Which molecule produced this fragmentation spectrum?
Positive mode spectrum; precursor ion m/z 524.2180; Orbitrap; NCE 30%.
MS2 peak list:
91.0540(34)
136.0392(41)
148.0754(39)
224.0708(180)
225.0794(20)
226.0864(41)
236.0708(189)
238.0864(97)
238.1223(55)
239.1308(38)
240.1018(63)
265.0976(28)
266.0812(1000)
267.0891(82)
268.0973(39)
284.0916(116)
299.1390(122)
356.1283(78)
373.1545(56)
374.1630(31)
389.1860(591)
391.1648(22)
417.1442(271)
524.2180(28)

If [M+H]+ is correct, the neutral compound is 524.2180 - 1.0073 = 523.2107 Da.
161 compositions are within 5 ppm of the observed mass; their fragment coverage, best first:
C22H31FN7O5P -0.2 ppm, 100%
C21H27F2N9O5 +0.8 ppm, 100%
C31H29N3O5 0.0 ppm, 99%
Equal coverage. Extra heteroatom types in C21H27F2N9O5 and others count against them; C31H29N3O5 stands (0.0 ppm, RDBE 19).
Annotated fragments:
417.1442 C24H21N2O5+, loss of C7H9N
389.1860 C24H25N2O3+, loss of C7H5NO2
266.0812 C16H12NO3+, loss of C15H18N2O2
236.0708 C15H10NO2+, loss of C16H20N2O3
224.0708 C14H10NO2+, loss of C17H20N2O3
The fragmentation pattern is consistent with COc1ccc(C2Nc3cccc(O)c3C(=O)N2Cc2ccccc2)cc1COc1ccc(NC(C)=O)cc1, formula C31H29N3O5.
